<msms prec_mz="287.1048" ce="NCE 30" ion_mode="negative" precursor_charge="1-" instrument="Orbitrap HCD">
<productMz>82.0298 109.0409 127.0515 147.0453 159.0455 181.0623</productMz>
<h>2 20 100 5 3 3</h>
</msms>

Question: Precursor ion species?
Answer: [M-H]-
Question: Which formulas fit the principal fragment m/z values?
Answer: 147.0453 C9H7O2-, 127.0515 C5H7N2O2-, 109.0409 C5H5N2O-
Question: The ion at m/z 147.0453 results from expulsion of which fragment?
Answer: C6H8N2O2
Question: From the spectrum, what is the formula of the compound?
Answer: C15H16N2O4
Question: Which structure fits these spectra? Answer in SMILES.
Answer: O=C1CCC(NC(=O)C2COc3ccccc3C2)C(=O)N1
